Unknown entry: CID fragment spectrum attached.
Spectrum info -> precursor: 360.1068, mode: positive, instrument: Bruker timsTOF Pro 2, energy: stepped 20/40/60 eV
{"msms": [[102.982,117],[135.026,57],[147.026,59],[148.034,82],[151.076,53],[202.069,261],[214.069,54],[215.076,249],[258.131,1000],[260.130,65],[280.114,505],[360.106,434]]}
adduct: [M+Na]+
formula: C17H23NO2S2
smiles: C(C)(C)(c1nc(-c2ccc(CC(C)C)cc2)cs1)S(C)(=O)=O
